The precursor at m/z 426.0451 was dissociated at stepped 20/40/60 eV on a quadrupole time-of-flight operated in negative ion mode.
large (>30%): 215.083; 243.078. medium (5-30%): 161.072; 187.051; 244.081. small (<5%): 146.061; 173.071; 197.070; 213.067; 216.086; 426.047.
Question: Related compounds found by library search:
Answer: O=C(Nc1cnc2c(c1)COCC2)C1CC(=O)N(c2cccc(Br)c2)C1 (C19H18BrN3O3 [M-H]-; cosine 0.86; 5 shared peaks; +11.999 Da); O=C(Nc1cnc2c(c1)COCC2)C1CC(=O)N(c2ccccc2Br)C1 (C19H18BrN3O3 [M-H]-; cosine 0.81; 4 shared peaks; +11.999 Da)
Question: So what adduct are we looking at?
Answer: [M-H]-
Question: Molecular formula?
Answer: C20H18BrN3O3
Question: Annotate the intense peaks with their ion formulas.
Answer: 243.078 C13H11N2O3-; 215.083 C12H11N2O2-; 187.051 C10H7N2O2-; 161.072 C9H9N2O-
Question: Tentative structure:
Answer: c1cccc(N2CC(C(=O)Nc3ccc4c(c3)CCC(=O)N4)CC2=O)c1Br
